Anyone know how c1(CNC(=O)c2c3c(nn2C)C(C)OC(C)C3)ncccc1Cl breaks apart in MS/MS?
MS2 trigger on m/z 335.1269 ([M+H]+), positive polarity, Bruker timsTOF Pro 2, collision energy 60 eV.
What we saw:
abundant [over 30%]: m/z 149.072
less abundant [5 to 30%]: m/z 80.051 [C5H6N+] / 126.011 [C6H5ClN+] / 94.066 [C6H8N+] / 105.045 [C6H5N2+] / 121.077 / 90.035 [C6H4N+]
low abundance [up to 5%]: m/z 95.061 [C5H7N2+] / 106.053 [C6H6N2+] / 93.058 [C6H7N+] / 99.001 / 93.046 [C5H5N2+] / 92.050 [C6H6N+] / 77.040 [C6H5+]
Ion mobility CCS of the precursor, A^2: 181.8
